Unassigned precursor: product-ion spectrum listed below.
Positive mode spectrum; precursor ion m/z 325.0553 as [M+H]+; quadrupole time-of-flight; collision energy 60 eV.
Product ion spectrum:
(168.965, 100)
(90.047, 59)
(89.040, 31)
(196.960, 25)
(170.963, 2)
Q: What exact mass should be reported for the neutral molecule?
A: 324.0473
Q: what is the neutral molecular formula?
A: C14H17BrN2O2
Q: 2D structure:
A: Cc1cc(Br)ccc1C(=O)N1CC(C)C(C(N)=O)C1
Q: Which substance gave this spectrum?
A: (3S,4S)-1-(4-bromo-2-methylbenzoyl)-4-methylpyrrolidine-3-carboxamide
